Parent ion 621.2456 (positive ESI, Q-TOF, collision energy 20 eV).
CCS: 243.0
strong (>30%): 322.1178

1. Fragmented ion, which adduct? [2M+Na]+
2. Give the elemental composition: C16H17N3O3
